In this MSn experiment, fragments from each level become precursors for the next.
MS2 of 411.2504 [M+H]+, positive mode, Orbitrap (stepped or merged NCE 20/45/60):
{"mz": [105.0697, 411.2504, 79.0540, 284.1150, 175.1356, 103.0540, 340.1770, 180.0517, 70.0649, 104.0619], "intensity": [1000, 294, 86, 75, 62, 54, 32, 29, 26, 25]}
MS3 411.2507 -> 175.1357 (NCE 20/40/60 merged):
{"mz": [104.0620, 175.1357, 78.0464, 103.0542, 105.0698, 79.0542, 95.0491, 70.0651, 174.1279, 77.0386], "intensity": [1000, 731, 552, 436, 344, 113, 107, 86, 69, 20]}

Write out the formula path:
C22H31N6O2+ -(C10H14N5O2)-> C12H17N+
Anyone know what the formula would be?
C22H30N6O2
Which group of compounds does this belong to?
Pteridines and derivatives
Structure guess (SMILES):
C(CC)COc1nc(N)c2c(n1)N(Cc1cccc(CN3CCCC3)c1)CC(=O)N2
Compound:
Vesatolimod
